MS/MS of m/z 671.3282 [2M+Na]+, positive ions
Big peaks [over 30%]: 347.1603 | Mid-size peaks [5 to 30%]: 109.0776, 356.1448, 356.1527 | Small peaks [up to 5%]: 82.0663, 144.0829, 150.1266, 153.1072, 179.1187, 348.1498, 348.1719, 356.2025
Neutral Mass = 324.1699
Formula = C17H20N6O
Fragments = 109.0776 C6H9N2+
Smiles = Cc1cnn(-c2ccc(C(N)=O)cc2NCc2cnn(C)c2C)c1
Instrument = Bruker timsTOF Pro 2
Collision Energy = 60 eV
Ccs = 256.7
